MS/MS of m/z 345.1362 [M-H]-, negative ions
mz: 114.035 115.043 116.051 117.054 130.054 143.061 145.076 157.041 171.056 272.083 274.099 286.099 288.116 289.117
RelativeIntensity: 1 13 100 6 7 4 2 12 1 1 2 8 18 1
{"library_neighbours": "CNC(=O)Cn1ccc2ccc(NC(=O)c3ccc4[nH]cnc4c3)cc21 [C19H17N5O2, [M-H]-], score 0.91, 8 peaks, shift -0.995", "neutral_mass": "346.1430", "formula": "C20H18N4O2", "fragments": "288.116 C18H14N3O-; 286.099 C18H12N3O-; 157.041 C9H5N2O-; 143.061 C9H7N2-; 130.054 C8H6N2-; 116.051 C8H6N-; 115.043 C8H5N-", "groups": "amide, benzene ring, indole", "smiles": "n1(CC(=O)NC)ccc2ccc(NC(=O)c3ccc4cc[nH]c4c3)cc21", "instrument": "Bruker timsTOF Pro 2", "collision_energy": "40 eV", "ccs": "177.4"}
